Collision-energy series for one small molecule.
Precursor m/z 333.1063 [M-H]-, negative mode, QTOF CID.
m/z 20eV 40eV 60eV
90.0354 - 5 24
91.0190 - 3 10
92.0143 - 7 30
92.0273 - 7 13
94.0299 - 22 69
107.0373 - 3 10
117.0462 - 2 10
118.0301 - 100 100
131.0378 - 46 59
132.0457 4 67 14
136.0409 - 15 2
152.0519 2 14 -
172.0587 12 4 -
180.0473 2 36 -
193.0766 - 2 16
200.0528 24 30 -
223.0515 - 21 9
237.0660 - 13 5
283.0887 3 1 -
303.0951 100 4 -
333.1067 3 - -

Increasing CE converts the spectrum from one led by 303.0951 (C16H13F2N2O2-) to one led by 118.0301 (C7H4NO-).
Deduce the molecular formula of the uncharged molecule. C17H16F2N2O3. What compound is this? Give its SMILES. C(Oc1cccc(C(=O)NC2(c3ccccc3)COC2)n1)C(F)F.
